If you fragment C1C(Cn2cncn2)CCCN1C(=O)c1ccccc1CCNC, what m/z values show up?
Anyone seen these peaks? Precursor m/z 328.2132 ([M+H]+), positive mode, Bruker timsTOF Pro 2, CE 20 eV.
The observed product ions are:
Dominant [over 30%]: 162.0917 [C10H12NO+],167.1295 [C8H15N4+],297.1713 [C17H21N4O+],328.2136 [C18H26N5O+] | Intermediate [5 to 30%]: 98.0970 [C6H12N+]
CCS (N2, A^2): 172.6
